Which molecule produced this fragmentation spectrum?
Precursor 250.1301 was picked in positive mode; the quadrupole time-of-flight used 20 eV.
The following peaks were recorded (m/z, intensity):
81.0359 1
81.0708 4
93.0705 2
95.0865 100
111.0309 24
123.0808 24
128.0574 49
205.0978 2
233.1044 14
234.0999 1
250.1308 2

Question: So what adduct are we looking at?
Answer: [M+H]+
Question: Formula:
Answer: C11H15N5O2
Question: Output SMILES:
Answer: n1n[nH]c(C(N)=O)c1NC(=O)CC1=CCCCC1
